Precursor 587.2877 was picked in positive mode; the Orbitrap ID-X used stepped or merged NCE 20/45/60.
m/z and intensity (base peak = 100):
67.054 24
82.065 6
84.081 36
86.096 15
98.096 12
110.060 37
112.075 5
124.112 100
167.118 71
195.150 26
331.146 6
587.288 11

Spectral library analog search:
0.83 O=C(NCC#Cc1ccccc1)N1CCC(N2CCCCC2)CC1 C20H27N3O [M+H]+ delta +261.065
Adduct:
[M+H]+
Candidate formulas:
C22H47Cl2F3N6O2S (-1.0 ppm), C25H40ClFN8O5 (+1.7 ppm), C23H48Cl2F3N4O3P (+1.9 ppm), C33H38N4O6 (+2.2 ppm); 224 CHNOPSFCl formulas within 5 ppm
Molecular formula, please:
C33H38N4O6
Identify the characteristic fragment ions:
84.081 = tetrahydropyridinium (piperidine type)
Which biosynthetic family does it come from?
Alkaloids > Tryptophan alkaloids
Structure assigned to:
irinotecan
Identify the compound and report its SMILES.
CCc1c2c(nc3ccc(OC(=O)N4CCC(N5CCCCC5)CC4)cc13)-c1cc3c(c(=O)n1C2)COC(=O)C3(O)CC
Found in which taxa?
Taiwanofungus camphoratus, Glycyrrhiza glabra
